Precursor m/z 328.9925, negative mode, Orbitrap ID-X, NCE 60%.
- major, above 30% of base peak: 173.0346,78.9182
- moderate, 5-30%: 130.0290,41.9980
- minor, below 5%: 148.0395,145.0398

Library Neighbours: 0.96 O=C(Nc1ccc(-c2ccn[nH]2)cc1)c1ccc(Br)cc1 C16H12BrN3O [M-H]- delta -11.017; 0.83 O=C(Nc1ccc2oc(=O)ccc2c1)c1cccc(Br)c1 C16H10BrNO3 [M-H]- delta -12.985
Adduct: [M-H]-
Formula: C15H11BrN2O2
Diagnostic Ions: 78.9182 = bromide; 41.9980 = cyanate
Smiles: O=C1Cc2cc(NC(=O)c3ccc(Br)cc3)ccc2N1
Name: 4-bromo-N-(2-oxoindolin-5-yl)benzamide
